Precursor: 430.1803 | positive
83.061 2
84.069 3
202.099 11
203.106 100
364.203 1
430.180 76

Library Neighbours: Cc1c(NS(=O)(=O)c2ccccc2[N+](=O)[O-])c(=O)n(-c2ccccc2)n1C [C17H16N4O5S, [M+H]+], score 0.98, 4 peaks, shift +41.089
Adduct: [M+H]+
Formula: C22H27N3O4S
Fragments: 202.099 C11H12N3O+
Smiles: c1(C)cc(OC)c(C(C)C)cc1S(=O)(=O)Nc1c(C)n(C)n(-c2ccccc2)c1=O
Instrument: Bruker timsTOF Pro 2
Collision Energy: 20 eV
Ccs: 201.6
